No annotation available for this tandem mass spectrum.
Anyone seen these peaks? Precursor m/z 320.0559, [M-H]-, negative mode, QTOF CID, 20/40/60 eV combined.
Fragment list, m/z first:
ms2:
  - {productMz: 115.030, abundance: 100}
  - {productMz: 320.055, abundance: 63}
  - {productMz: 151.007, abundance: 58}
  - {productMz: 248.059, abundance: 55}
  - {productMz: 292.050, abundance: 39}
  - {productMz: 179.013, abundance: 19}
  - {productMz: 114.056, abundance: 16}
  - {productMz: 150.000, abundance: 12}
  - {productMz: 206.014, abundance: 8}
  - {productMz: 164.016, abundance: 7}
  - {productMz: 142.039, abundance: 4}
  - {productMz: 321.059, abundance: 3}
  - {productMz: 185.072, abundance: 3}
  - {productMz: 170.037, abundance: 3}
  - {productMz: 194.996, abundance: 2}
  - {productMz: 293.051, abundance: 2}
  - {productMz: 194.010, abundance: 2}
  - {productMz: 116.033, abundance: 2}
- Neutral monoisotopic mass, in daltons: 321.0629
- Identify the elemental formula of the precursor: C13H11ClN5O3-
- Major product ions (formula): 248.059 C13H6N5O-; 179.013 C7H4ClN4-; 114.056 C5H8NO2-
- What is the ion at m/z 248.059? C13H6N5O-
- Product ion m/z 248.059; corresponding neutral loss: ClH5O2
- Formula: C13H12ClN5O3
- Sum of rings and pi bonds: 10
- Identify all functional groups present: carboxylic acid; amide; benzene ring; pyrrolidine; aryl chloride
- SMILES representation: O=C(O)C1CCN(C(=O)c2ccc(-n3cnnn3)cc2Cl)C1
- Compound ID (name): 1-[2-chloro-4-(1H-1,2,3,4-tetrazol-1-yl)benzoyl]pyrrolidine-3-carboxylic acid
